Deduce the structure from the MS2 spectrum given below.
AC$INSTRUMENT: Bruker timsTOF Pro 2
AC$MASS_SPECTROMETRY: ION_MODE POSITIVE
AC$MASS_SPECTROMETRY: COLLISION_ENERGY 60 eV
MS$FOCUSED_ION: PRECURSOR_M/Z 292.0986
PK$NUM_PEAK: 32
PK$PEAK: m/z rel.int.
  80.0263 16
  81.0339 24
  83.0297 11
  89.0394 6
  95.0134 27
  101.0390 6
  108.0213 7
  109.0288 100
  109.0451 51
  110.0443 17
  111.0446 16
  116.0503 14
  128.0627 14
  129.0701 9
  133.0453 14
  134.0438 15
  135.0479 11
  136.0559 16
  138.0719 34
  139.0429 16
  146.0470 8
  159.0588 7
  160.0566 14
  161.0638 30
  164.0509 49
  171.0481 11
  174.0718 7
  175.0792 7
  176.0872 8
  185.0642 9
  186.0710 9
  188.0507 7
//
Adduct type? [M+H]+. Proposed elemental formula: C15H14FNO4. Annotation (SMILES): COC(=O)Cc1occc1C(=O)Nc1ccc(C)c(F)c1.
